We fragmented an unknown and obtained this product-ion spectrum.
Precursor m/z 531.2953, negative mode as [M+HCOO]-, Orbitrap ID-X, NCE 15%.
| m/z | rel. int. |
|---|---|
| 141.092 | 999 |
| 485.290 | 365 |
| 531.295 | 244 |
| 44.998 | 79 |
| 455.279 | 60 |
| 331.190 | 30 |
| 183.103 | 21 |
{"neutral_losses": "CH2O2 (formic acid from the adduct) to 485.290", "formula": "C29H42O6", "name": "Hydrocortisone cypionate", "smiles": "CC12CCC(=O)C=C1CCC1C2C(O)CC2(C)C1CCC2(O)C(=O)COC(=O)CCC1CCCC1"}
